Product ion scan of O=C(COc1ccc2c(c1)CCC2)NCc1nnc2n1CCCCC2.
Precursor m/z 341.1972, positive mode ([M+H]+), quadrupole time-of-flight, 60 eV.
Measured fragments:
BEGIN PEAKS
(81.045, 4.8)
(91.054, 21.7)
(95.060, 6.3)
(96.056, 26.5)
(96.081, 16.7)
(108.056, 4.1)
(110.059, 8.9)
(115.055, 21.7)
(117.070, 22.7)
(119.086, 6.3)
(122.072, 11.6)
(136.087, 16.3)
(138.103, 17.1)
(147.081, 4.2)
(148.087, 4.6)
(150.103, 77.8)
(165.114, 100.0)
(177.090, 5.8)
(178.098, 16.0)
END PEAKS
CCS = 182.5
